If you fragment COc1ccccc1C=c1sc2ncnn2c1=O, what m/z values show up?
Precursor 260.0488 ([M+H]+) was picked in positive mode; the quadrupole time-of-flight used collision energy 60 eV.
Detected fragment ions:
strong [> 30 %] | 77.039 [C6H5+] 91.056 [C7H7+] 103.043 121.010
